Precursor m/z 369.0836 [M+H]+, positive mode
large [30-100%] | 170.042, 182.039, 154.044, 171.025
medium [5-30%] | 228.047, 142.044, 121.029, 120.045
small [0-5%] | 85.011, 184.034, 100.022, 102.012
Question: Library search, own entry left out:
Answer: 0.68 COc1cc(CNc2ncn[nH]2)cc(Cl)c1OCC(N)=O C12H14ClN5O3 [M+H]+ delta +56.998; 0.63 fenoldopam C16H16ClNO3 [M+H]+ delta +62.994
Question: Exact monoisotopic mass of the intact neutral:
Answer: 368.0755
Question: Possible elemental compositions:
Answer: C10H9F5N8O2 (-1.5 ppm), C15H14F2N4O3S (+2.3 ppm), C8H19Cl2FN6O5 (-4.0 ppm), C12H16Cl2F2N6O (+8.8 ppm), C17H17FO6S (+9.1 ppm); 155 CHNOPSFCl formulas within 10 ppm
Question: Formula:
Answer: C15H14F2N4O3S
Question: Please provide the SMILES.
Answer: O=C(CSc1nncn1C1CC1)NC(=O)c1ccc(OC(F)F)cc1
Question: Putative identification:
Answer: N-{2-[(4-cyclopropyl-4H-1,2,4-triazol-3-yl)sulfanyl]acetyl}-4-(difluoromethoxy)benzamide
Question: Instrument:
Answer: Bruker timsTOF Pro 2
Question: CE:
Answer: 40 eV
Question: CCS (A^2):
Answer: 186.0
